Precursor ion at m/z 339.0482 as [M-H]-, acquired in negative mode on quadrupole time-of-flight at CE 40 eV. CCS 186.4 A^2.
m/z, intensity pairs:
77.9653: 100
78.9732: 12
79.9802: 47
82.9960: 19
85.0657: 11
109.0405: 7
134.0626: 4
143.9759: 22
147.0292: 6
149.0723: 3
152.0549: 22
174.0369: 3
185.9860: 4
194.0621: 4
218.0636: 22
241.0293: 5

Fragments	241.0293 C9H9N2O4S-, 218.0636 C12H12NOS-, 152.0549 C8H10NS-, 143.9759 C4H2NO3S-, 82.9960 C4H3S-, 79.9802 H2NO2S-, 78.9732 HNO2S-, 77.9653 NO2S-
Formula	C14H16N2O4S2
Groups	amide, sulfonamide, furan, thiophene
Smiles	Cc1oc(S(N)(=O)=O)cc1C(=O)N(Cc1cccs1)C1CC1
